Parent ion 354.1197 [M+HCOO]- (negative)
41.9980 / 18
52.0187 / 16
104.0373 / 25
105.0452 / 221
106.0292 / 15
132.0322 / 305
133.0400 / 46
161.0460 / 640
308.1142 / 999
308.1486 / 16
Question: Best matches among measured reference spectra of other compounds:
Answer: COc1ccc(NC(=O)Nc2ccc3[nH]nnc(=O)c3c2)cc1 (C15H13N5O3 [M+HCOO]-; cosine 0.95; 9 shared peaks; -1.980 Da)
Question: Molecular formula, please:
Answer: C16H15N5O2
Question: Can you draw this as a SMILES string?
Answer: O=C(NCCc1ccccc1)Nc1ccc2[nH]nnc(=O)c2c1
Question: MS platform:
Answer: Orbitrap ID-X
Question: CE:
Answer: merged NCE 15/20/60
